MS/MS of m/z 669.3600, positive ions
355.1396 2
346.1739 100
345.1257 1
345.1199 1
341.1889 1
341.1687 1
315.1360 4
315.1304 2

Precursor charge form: [2M+Na]+. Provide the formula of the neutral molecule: C16H25N3O4. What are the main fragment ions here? 346.1739 C16H25N3NaO4+. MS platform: Bruker timsTOF Pro 2. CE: 20 eV. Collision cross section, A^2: 244.4.
